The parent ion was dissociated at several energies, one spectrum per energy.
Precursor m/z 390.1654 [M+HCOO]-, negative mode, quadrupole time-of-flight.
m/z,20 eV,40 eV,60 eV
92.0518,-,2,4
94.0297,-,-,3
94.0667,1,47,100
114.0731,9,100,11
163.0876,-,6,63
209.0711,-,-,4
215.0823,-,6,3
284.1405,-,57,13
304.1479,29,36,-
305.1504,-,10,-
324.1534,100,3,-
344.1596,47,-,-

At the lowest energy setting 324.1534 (C16H20F2N3O2-) is the base peak; at the highest, 94.0667 (C6H8N-) is.
{"fragments": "344.1596 C16H21F3N3O2-; 324.1534 C16H20F2N3O2-; 284.1405 C16H18N3O2-; 163.0876 C9H11N2O-; 114.0731 C6H9FN-; 94.0667 C6H8N-", "formula": "C16H22F3N3O2", "smiles": "CCC(CNC(=O)c1cncc(N2CCOCC2)c1)CC(F)(F)F", "name": "N-(2-ethyl-4,4,4-trifluorobutyl)-5-(morpholin-4-yl)pyridine-3-carboxamide"}
